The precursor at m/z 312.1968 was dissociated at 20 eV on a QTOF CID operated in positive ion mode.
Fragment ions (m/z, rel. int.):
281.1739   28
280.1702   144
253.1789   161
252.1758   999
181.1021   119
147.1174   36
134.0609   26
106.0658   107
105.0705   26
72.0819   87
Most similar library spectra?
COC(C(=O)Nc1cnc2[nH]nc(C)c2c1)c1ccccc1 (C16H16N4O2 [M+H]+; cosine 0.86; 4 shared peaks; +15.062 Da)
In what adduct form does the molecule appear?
[M+H]+
Possible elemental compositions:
C15H28F3NS (+0.2 ppm), C20H25NO2 (+3.2 ppm), C12H29N3O4S (+5.3 ppm), C15H26ClN5 (+5.9 ppm); 20 CHNOPSFCl formulas within 10 ppm
What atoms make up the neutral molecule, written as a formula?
C20H25NO2
Detected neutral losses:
CH4O (methanol) to 280.1702
Unsaturation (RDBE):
9
Annotation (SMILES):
COC(C(=O)NCC(C)(C)c1cccc(C)c1)c1ccccc1
What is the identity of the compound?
2-methoxy-N-[2-methyl-2-(3-methylphenyl)propyl]-2-phenylacetamide
